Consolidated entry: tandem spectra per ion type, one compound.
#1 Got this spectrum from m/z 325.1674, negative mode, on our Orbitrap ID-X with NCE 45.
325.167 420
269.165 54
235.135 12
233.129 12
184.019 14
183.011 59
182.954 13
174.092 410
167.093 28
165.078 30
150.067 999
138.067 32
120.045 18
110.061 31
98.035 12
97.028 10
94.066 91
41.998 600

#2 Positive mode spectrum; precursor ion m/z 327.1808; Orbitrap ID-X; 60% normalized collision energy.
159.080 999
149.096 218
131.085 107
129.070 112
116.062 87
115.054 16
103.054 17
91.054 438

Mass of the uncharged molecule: 326.1747 from 325.1674 as [M-H]-; 326.1735 from 327.1808 as [M+H]+.
Suggest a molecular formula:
C18H22N4O2
Fragment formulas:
from the [M-H]- precursor, 174.092 C11H12NO-; 150.067 C7H8N3O-; 138.067 C6H8N3O-; 94.066 C6H8N-; 41.998 CNO-
Inferred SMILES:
O=C(c1ccc2c(c1)CCCC2)N1CCCCC1c1nc(=O)[nH][nH]1
